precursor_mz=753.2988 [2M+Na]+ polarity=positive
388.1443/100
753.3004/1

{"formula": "C21H20FN3O2", "instrument": "Bruker timsTOF Pro 2", "collision_energy": "stepped 20/40/60 eV", "ccs": "256.9"}
